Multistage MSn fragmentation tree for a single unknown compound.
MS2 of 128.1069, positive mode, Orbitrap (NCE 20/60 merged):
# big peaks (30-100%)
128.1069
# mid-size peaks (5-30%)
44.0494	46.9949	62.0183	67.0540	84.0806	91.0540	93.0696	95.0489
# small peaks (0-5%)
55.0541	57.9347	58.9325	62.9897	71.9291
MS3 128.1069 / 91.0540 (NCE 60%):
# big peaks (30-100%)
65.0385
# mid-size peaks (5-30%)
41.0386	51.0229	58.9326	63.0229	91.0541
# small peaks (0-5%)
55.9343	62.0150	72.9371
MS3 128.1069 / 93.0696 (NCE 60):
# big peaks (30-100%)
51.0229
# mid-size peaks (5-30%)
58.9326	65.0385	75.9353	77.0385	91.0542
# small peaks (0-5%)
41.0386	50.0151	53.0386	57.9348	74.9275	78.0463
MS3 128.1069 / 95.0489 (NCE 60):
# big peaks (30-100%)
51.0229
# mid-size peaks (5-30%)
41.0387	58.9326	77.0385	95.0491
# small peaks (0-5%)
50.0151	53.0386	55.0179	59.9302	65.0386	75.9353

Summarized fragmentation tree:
C7H14NO+, minus H7NO gives C7H7+
C7H14NO+, minus H5NO gives C7H9+
C7H14NO+, minus CH7N gives C6H7O+
Name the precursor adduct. [M+H]+
MolecularFormula: C7H13NO
Enter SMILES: OC1CC2CCC(C1)N2
Best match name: Nortropine
Literature-reported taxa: Morus alba, Forsythia koreana
